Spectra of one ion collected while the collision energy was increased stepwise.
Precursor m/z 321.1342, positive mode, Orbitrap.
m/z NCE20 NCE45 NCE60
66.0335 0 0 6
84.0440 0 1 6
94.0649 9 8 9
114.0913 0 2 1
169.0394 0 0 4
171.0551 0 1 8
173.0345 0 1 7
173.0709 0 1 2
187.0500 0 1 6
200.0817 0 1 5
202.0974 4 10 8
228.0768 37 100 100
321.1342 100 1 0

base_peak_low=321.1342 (C18H17N4O2+); base_peak_high=228.0768 (C12H10N3O2+)
- What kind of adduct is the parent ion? [M+H]+
- Annotated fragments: 228.0768 C12H10N3O2+
- Predicted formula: C18H16N4O2
- Structural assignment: c1c(NC(=O)Nc2ccccc2)cccc1-c1ccc(=O)n(C)n1
